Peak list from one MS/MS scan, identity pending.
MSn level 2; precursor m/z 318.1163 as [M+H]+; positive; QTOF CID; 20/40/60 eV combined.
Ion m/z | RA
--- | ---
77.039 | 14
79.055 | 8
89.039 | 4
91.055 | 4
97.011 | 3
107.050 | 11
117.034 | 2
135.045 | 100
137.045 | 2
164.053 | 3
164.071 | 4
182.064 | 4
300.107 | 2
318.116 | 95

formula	C17H19NO3S
smiles	O=C(O)c1cccc(CN2CC(CO)C(c3ccsc3)C2)c1
name	3-{[(3S,4R)-3-(hydroxymethyl)-4-(thiophen-3-yl)pyrrolidin-1-yl]methyl}benzoic acid
